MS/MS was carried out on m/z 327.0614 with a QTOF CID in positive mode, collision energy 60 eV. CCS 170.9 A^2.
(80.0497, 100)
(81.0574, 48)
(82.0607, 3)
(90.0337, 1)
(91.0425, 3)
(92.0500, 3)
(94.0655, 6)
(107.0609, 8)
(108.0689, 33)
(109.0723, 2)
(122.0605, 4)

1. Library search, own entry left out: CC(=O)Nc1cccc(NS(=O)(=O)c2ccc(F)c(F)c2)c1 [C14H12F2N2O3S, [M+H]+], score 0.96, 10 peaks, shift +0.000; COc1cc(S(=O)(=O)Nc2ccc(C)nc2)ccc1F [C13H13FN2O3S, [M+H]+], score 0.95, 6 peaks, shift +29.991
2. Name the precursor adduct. [M+H]+
3. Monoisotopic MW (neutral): 326.0537
4. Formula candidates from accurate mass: C14H12F2N2O3S (+1.4 ppm), C12H6N8O4 (+9.0 ppm), C10H8F2N8OS (+9.6 ppm); 101 CHNOPSFCl formulas within 10 ppm
5. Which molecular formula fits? C14H12F2N2O3S
6. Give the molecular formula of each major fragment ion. 122.0605 C7H8NO+; 107.0609 C6H7N2+; 94.0655 C6H8N+; 92.0500 C6H6N+
7. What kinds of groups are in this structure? amide; aniline nitrogen; sulfonamide; benzene ring; aryl fluoride
8. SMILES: c1c(F)cc(F)cc1S(=O)(=O)Nc1cccc(NC(C)=O)c1
